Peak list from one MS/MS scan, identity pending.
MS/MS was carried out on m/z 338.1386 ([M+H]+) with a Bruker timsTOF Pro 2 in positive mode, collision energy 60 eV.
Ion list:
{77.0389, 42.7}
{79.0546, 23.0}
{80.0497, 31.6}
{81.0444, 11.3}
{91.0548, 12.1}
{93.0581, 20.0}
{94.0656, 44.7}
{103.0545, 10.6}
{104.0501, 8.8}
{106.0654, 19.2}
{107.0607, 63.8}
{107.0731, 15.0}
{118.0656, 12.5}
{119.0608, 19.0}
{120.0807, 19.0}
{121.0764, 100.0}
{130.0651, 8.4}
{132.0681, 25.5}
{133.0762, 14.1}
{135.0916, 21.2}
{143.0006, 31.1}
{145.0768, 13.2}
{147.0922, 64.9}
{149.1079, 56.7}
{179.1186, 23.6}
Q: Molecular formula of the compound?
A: C15H20ClN5O2
Q: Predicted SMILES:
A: COCCn1ncc2c1C(NC(=O)c1c(Cl)cnn1C)CCC2
